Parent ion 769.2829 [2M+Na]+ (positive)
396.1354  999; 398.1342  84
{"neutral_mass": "373.1460", "formula": "C19H23N3O3S", "precursor_ion": "C38H46N6NaO6S2+", "fragments": "396.1354 C19H23N3NaO3S+", "instrument": "Bruker timsTOF Pro 2", "collision_energy": "60 eV", "ccs": "272.4"}
